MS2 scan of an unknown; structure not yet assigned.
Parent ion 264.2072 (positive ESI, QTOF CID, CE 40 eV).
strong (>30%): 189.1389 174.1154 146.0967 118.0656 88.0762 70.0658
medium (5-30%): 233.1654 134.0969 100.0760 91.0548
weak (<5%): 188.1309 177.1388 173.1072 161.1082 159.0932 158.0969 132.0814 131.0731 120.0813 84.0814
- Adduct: [M+H]+
- Any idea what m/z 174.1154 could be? C11H14N2+
- Candidate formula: C15H25N3O
- What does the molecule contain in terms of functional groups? alcohol, secondary amine, tertiary amine, aniline nitrogen, benzene ring, piperazine
- Proposed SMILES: CNCC(O)CN1CCN(c2cccc(C)c2)CC1
